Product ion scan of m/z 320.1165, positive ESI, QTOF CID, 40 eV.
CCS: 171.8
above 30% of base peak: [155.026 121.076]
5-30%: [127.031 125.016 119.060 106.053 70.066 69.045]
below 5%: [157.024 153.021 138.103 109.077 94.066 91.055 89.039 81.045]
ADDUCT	[M+H]+
FORMULA	C16H18ClN3O2
NAME	2-(2-chloro-6-methoxyphenyl)-1-[2-(1H-imidazol-2-yl)pyrrolidin-1-yl]ethan-1-one
SMILES	COc1cccc(Cl)c1CC(=O)N1CCCC1c1ncc[nH]1
